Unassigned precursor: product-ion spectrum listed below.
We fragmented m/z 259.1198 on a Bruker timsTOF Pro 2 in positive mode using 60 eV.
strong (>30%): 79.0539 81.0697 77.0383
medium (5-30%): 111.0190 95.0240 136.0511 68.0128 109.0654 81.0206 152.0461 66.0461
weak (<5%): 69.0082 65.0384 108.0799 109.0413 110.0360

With [M+H]+ as the ion type, we get M = 259.1198 - 1.0073 = 258.1125.
Got 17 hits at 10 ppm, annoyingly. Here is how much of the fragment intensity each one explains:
C10H15FN4O3 -1.1 ppm, 100%
C11H19N2O3P -3.1 ppm, 100%
C13H14N4O2 +3.3 ppm, 100%
C12H19ClN2O2 -3.8 ppm, 98%
C10H18N4O2S -9.8 ppm, 100%
Tie-break: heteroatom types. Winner C13H14N4O2 (+3.3 ppm, RDBE 9); runner-up C10H15FN4O3 needs more element kinds.
Identify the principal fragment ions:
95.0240 C4H3N2O+, loss of C9H12N2O
81.0697 C6H9+, loss of C7H6N4O2
79.0539 C6H7+, loss of C7H8N4O2
69.0082 C2HN2O+, loss of C11H14N2O
66.0461 C5H6+, loss of C8H9N4O2
Proposed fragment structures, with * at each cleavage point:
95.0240 *Oc1cc(*)ncn1
81.0697 *C1C2CCCC12
79.0539 *C1C2CCCC12
69.0082 *c1noc(*)n1
The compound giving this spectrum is 4-(5-{bicyclo[3.1.0]hexan-6-yl}-1,2,4-oxadiazol-3-yl)-6-methoxypyrimidine, C13H14N4O2, SMILES COc1cc(-c2noc(C3C4CCCC43)n2)ncn1.
